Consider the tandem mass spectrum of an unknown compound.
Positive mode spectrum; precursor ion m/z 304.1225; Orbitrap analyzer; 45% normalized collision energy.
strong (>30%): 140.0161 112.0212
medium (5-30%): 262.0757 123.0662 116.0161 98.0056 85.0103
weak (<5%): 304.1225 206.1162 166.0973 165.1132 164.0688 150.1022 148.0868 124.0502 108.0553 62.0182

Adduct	[M+H]+
Neutral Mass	303.1154
Fragments	262.0757 C11H12N5OS+, 123.0662 C5H7N4+, 112.0212 C5H6NS+, 98.0056 C4H4NS+
Formula	C14H17N5OS
Rdbe	9
Smiles	CC(C)c1nn(C)cc1-c1noc(CCc2cscn2)n1
